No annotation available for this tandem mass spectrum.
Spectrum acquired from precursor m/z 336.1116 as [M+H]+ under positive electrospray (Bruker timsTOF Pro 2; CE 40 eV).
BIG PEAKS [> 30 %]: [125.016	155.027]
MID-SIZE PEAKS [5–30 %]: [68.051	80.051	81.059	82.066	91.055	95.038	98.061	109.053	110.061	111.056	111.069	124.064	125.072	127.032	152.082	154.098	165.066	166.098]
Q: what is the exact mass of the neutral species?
335.1037
Fragmentation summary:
155.027 C8H8ClO+; 125.072 C6H9N2O+; 125.016 C7H6Cl+
Do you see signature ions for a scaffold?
125.016 = chlorobenzyl
Write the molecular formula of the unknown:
C16H18ClN3O3
DBE:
9
Functional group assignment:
amide; benzene ring; pyrrolidine; aryl chloride
Write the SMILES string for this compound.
C(Oc1ccc(Cl)cc1C)C(=O)N1CCC(c2nc(C)no2)C1
